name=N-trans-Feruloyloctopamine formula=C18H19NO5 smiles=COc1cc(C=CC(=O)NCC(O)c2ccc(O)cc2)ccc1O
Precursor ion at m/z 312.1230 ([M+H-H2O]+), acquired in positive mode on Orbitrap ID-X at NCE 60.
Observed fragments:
large [30-100%]	89.0383 [C7H5+] / 117.0333 [C8H5O+] / 145.0283 [C9H5O2+]
medium [5-30%]	134.0360 [C8H6O2+] / 149.0596 [C9H9O2+] / 177.0547 [C10H9O3+]
small [0-5%]	106.0411 [C7H6O+] / 135.0438 [C8H7O2+]
